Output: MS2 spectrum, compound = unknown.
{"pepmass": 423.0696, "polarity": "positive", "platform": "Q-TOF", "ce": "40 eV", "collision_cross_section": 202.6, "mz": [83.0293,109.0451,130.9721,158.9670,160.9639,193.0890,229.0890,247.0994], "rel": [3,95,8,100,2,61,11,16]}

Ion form [M+H]+; neutral M computed as 423.0696 - 1.0073 = 422.0623.
Elemental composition C18H16ClFN4O3S (+1.8 ppm, RDBE 12), picked from 301 formulas within 10 ppm.
Here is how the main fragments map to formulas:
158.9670 C6H4ClOS+, loss of C12H13FN4O2
130.9721 C5H4ClS+, loss of C13H13FN4O3
109.0451 C7H6F+, loss of C11H11ClN4O3S; fluorobenzyl
Observed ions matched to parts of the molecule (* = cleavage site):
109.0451 *Cc1cccc(F)c1
The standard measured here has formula C18H16ClFN4O3S and structure O=C(CCS(=O)(=O)c1ccc(Cl)cc1)Nc1ncn(Cc2cccc(F)c2)n1.
